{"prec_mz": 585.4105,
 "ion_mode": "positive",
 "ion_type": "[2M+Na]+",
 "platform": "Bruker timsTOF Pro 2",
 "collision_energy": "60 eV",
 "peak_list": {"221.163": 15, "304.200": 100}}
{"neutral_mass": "281.2103", "formula": "C15H27N3O2", "smiles": "C=CCNC(=O)N1CCCC(CNC(=O)C(C)(C)C)C1", "name": "3-[(2,2-dimethylpropanamido)methyl]-N-(prop-2-en-1-yl)piperidine-1-carboxamide"}
